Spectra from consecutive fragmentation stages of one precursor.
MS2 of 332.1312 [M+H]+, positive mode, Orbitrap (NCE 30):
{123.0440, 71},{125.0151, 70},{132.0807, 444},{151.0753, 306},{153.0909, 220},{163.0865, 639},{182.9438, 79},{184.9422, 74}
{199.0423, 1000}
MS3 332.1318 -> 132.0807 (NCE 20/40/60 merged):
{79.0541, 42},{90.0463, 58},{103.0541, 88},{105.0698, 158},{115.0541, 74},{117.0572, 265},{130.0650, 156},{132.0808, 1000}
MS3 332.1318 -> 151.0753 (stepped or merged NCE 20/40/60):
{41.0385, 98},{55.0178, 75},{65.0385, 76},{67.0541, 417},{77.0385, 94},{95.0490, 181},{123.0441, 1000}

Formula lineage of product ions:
C18H22NO3S+ -(C9H12O3S)-> C9H10N+
Formula: C18H21NO3S
Smiles: C1c2ccccc2CCN1S(=O)(=O)c1ccc(OCC)c(C)c1
